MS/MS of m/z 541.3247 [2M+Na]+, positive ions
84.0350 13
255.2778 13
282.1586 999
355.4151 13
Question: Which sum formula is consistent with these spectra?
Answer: C15H21N3O
Question: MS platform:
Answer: Bruker timsTOF Pro 2
Question: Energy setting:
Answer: 20 eV
Question: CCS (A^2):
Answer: 234.7
